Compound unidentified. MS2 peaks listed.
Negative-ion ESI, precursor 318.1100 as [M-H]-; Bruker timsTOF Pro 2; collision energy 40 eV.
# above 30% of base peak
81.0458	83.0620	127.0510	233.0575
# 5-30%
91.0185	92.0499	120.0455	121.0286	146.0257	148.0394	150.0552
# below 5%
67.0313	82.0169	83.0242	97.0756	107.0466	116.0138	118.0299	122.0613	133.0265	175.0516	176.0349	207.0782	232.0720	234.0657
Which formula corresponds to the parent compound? C15H17N3O5
Which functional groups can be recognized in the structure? amide; benzene ring
Predicted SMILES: CC(C)c1noc(=O)n1CC(=O)NCc1ccc2c(c1)OCO2
